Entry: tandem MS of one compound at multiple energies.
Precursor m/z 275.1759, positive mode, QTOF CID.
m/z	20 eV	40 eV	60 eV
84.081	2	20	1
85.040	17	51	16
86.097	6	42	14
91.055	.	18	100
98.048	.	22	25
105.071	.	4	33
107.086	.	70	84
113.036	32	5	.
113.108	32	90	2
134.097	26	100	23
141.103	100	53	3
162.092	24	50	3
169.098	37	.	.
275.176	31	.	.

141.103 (C7H13N2O+) is most intense at low collision energy but is overtaken by 91.055 (C7H7+) at high collision energy.
Adduct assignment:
[M+H]+
Major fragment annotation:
169.098 C8H13N2O2+, 162.092 C10H12NO+, 141.103 C7H13N2O+, 134.097 C9H12N+, 113.108 C6H13N2+, 113.036 C4H5N2O2+, 107.086 C8H11+, 105.071 C8H9+
Elemental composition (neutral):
C16H22N2O2
Elucidated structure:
Cc1ccc(C2NC(=O)C(CC(C)C)NC2=O)cc1C
Putative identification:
(6R)-3-(3,4-dimethylphenyl)-6-(2-methylpropyl)piperazine-2,5-dione
